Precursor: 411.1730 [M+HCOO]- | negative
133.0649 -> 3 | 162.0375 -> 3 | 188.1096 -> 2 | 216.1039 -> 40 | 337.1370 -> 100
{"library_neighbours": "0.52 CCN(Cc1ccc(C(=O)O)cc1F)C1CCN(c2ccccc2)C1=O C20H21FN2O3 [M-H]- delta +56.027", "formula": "C22H23FN2O2", "precursor_ion": "C23H24FN2O4-", "smiles": "N1(Cc2cccc(C(=O)NC3(c4ccc(F)cc4)CCC3)c2)CCCC1=O", "instrument": "Bruker timsTOF Pro 2", "collision_energy": "40 eV", "ccs": "201.7"}
